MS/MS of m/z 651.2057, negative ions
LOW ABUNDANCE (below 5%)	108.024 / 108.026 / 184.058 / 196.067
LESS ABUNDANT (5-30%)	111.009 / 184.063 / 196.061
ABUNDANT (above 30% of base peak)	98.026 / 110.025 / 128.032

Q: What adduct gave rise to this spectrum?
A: [2M-H]-
Q: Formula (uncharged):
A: C15H16F2N2O4
Q: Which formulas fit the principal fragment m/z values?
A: 196.061 C9H10NO4-, 128.032 C6H4F2N-, 111.009 C5H3O3-, 110.025 C5H4NO2-
Q: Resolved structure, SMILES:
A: O=C(O)CCCNC(=O)C1CC(=O)N(c2cc(F)cc(F)c2)C1
Q: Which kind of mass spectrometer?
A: Bruker timsTOF Pro 2
Q: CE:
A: 60 eV
Q: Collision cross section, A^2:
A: 241.9
